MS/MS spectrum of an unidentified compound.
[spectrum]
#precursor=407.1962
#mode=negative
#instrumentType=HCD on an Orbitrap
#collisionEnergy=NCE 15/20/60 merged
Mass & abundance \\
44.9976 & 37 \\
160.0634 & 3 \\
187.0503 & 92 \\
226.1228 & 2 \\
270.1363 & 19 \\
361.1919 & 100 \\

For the [M+HCOO]- case the neutral comes to 407.1962 - 44.9982 = 362.1980 Da.
5 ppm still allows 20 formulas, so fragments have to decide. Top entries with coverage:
C13H24F2N8O2 -2.8 ppm, 100%
C23H26N2O2 -4.0 ppm, 100%
C16H31F4O2P -4.9 ppm, 99%
Result: C23H26N2O2 (-4.0 ppm, RDBE 12). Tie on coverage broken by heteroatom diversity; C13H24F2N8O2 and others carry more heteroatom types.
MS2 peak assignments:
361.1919 C23H25N2O2-, loss of formic acid from the adduct (CH2O2)
270.1363 C16H18N2O2-, loss of C8H9O2
187.0503 C10H7N2O2-, loss of C14H20O2
160.0634 C9H8N2O-, loss of C15H19O3
Structural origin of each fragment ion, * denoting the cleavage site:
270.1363 *N1C(=O)CCc2cc(NC(=O)C3CCCCC3)ccc21
187.0503 *C(=O)Nc1ccc2c(c1)CCC(=O)N2*
160.0634 *Nc1ccc2c(c1)CCC(=O)N2*
This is N-(1-benzyl-2-oxo-1,2,3,4-tetrahydroquinolin-6-yl)cyclohexanecarboxamide (C23H26N2O2): c1(NC(=O)C2CCCCC2)ccc2c(c1)CCC(=O)N2Cc1ccccc1
